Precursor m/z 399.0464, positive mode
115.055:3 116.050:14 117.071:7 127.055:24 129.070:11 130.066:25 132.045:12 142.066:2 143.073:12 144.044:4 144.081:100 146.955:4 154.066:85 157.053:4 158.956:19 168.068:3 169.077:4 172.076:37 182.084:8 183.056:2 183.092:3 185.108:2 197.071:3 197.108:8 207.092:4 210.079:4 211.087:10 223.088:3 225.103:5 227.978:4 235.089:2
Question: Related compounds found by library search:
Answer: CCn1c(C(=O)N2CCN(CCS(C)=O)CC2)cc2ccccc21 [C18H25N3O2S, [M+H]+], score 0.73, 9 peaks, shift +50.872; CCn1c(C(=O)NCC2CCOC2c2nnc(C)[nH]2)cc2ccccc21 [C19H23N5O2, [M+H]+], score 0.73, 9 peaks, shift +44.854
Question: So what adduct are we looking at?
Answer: [M+H]+
Question: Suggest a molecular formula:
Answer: C18H15BrN4O2
Question: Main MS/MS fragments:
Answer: 172.076 C11H10NO+; 158.956 C4H4BrN2+; 154.066 C11H8N+; 144.081 C10H10N+; 143.073 C10H9N+; 130.066 C9H8N+; 127.055 C10H7+; 116.050 C8H6N+
Question: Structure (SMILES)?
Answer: c12ccccc1C1(CC1)CN2C(=O)c1cc(Cn2cc(Br)cn2)on1
Question: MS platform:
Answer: Bruker timsTOF Pro 2
Question: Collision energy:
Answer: 40 eV
Question: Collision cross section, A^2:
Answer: 188.7
